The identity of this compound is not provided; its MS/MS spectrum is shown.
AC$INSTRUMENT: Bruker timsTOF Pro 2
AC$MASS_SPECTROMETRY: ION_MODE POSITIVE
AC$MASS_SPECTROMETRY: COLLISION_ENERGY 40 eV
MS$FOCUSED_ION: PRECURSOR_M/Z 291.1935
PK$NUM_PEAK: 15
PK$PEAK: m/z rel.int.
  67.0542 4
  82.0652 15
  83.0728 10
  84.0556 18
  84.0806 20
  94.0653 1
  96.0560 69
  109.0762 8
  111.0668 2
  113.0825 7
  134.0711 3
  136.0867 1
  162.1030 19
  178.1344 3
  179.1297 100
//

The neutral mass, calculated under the [M+H]+ assumption, is 291.1935 - 1.0073 = 290.1862 Da.
Candidate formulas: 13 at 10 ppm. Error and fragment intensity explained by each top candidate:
C11H23FN6O2 -1.5 ppm, 55%
C14H22N6O +2.5 ppm, 100%
C13H26N2O5 +7.1 ppm, 87%
In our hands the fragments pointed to C14H22N6O: +2.5 ppm, RDBE 7.
Explaining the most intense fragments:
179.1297 C9H15N4+, loss of C5H8N2O
162.1030 C9H12N3+, loss of C5H11N3O
113.0825 C4H9N4+, loss of C10H14N2O
109.0762 C6H9N2+, loss of C8H14N4O
96.0560 C4H6N3+, loss of C10H17N3O
84.0806 C5H10N+, loss of C9H13N5O
84.0556 C3H6N3+, loss of C11H17N3O
83.0728 C5H9N+, loss of C9H14N5O
82.0652 C5H8N+, loss of C9H15N5O
With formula C14H22N6O, the structure that explains the spectrum is Cc1n[nH]c(CNC2(c3noc(C(C)C)n3)CCCC2)n1.
